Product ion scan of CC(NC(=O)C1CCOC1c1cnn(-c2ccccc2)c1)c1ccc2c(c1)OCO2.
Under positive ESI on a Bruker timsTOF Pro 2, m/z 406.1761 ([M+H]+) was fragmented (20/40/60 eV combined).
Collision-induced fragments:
mass,abundance [%],ion
91.0553,15,C7H7+
119.0501,17,C8H7O+
149.0608,69,C9H9O2+
157.0774,2,C10H9N2+
215.1186,5,C13H15N2O+
258.1246,2,C14H16N3O2+
406.1784,100,C23H24N3O4+
CCS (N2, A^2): 197.6
